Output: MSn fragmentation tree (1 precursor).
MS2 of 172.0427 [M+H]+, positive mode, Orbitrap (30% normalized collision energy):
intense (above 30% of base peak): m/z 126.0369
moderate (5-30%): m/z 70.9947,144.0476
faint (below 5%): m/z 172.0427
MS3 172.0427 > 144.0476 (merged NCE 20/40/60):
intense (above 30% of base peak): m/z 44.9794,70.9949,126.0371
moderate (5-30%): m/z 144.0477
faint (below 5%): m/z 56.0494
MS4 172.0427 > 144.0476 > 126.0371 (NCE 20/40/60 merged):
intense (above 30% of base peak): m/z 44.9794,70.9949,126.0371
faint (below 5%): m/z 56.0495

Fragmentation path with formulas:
C7H10NO2S+ -(CO)-> C6H10NOS+ -(H2O)-> C6H8NS+
1. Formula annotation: C7H9NO2S
2. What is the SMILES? CCc1nc(CC(=O)O)cs1
